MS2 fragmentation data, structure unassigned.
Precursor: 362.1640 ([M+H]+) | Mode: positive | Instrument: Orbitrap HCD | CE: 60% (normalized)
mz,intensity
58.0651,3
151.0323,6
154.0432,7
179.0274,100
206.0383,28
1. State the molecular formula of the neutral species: C17H23N5O2S
2. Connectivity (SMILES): CCc1csc(-n2cc(C(=O)N3CCC4OCCN(C)C4C3)cn2)n1
